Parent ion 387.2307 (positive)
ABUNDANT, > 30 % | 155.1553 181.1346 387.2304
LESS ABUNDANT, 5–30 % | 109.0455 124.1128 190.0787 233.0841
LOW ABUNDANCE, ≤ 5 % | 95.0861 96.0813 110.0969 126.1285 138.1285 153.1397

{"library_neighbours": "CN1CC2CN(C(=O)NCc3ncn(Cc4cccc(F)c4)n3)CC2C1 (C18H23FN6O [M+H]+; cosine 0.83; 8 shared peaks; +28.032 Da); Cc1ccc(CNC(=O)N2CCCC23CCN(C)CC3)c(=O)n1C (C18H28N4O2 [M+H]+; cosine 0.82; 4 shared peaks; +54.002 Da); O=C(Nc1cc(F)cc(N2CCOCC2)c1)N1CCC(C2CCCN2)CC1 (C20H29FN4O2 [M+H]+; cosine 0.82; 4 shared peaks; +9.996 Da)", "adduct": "[M+H]+", "candidate_formulas": "C20H27FN6O (+1.0 ppm), C16H32F2N2O6 (+1.5 ppm), C17H28F2N6O2 (-2.0 ppm), C22H36ClFS (+6.2 ppm), C18H34F3O3P (+9.5 ppm); 58 CHNOPSFCl formulas within 10 ppm", "formula": "C20H27FN6O", "groups": "tertiary amine, urea, benzene ring, piperidine, pyrrolidine, aryl fluoride", "smiles": "CN1CCCC2(CCN(C(=O)NCc3ncn(Cc4cccc(F)c4)n3)C2)C1", "name": "N-({1-[(3-fluorophenyl)methyl]-1H-1,2,4-triazol-3-yl}methyl)-7-methyl-2,7-diazaspiro[4.5]decane-2-carboxamide", "instrument": "Bruker timsTOF Pro 2", "collision_energy": "stepped 20/40/60 eV", "ccs": "188.2"}
